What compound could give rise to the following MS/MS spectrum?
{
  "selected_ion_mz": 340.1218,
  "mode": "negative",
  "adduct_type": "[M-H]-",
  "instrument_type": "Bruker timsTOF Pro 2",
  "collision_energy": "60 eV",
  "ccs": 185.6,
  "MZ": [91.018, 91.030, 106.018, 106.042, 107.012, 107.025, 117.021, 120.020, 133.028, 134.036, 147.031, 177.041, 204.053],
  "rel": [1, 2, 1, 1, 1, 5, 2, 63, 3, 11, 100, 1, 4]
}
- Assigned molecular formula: C17H16FN5O2
- Name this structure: 3-[3-(2-fluorophenyl)-3-methylazetidine-1-carbonyl]-1-methyl-1H,6H,7H-pyrazolo[4,3-d]pyrimidin-7-one
- Propose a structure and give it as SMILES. c1(C(=O)N2CC(C)(c3ccccc3F)C2)nn(C)c2c(=O)[nH]cnc12
